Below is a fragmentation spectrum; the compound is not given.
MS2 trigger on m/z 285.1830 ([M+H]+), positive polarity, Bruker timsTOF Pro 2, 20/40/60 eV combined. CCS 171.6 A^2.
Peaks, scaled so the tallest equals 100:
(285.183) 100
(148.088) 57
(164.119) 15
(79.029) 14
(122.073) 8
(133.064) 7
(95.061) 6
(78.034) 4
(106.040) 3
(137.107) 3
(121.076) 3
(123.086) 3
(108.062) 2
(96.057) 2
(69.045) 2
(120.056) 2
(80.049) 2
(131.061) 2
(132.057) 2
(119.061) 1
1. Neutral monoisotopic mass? 284.1749
2. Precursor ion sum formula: C15H21N6+
3. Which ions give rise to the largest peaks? 164.119 C9H14N3+; 148.088 C8H10N3+; 133.064 C7H7N3+; 122.073 C6H8N3+; 79.029 C4H3N2+
4. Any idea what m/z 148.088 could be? C8H10N3+
5. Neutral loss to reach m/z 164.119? C6H7N3
6. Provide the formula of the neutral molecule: C15H20N6
7. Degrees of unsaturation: 9
8. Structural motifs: aniline nitrogen, piperazine, pyrimidine
9. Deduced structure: CC(C)c1nccc(N2CCN(c3ncccn3)CC2)n1
